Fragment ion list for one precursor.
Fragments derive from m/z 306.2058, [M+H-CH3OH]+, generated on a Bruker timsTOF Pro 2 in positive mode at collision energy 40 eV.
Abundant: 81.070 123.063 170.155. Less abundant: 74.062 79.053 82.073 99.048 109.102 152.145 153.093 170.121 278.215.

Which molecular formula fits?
C19H31NO4
Best-matching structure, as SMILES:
COC(=O)C1CCC(C(=O)N2CCOC3(CCCCCC3)C2)CC1
